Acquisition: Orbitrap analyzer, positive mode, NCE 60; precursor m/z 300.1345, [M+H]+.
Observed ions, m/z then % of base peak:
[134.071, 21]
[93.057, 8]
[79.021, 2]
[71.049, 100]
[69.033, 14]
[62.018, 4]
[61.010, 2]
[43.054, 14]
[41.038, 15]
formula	C16H17N3O3
smiles	O=C(Nc1cccc(-c2noc(C3CCCO3)n2)c1)C1CC1
